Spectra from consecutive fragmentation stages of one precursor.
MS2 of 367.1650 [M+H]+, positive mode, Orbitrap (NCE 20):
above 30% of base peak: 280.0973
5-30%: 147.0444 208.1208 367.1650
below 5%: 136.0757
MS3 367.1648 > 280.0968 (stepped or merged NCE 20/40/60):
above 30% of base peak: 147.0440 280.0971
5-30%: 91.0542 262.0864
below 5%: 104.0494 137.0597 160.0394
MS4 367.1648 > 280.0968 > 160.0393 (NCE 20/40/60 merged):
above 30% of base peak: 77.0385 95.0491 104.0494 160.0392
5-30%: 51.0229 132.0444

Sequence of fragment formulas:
C21H23N2O4+ -(C4H9NO)-> C17H14NO3+ -(C8H8O)-> C9H6NO2+
{"formula": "C21H22N2O4", "smiles": "Cc1c(NC(=O)c2ccc3c(c2)CCO3)cccc1C(=O)N1CCOCC1"}
